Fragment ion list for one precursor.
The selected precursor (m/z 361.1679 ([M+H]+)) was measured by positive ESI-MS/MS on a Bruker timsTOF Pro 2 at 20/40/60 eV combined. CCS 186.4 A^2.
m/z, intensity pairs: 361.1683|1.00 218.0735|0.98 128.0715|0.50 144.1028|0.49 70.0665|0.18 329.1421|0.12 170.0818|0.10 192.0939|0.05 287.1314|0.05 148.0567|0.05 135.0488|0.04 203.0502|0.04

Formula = C18H21FN4O3
Smiles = c1cc(-c2cc(NC(=O)N3CCCC3CC(=O)OC)nn2C)ccc1F
